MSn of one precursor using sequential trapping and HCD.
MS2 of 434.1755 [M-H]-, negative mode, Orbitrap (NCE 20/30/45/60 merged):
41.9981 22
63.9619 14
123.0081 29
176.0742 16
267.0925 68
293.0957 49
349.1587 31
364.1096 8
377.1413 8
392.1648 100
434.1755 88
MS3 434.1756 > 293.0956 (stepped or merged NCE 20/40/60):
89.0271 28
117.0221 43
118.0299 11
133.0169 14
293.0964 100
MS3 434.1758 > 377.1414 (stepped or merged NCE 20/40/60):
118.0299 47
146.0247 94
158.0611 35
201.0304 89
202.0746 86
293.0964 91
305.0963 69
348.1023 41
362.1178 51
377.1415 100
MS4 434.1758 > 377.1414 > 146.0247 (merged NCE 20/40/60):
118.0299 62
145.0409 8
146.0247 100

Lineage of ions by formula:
C21H28N3O5S- -(C7H11NO2)-> C14H17N2O3S-
{"formula": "C21H29N3O5S", "name": "N-{4-[3-(CYCLOHEPTYLSULFAMOYL)-4-METHOXYPHENYL]-3-ETHYL-1,2-OXAZOL-5-YL}ACETAMIDE", "smiles": "CCc1noc(NC(C)=O)c1-c1ccc(OC)c(S(=O)(=O)NC2CCCCCC2)c1"}
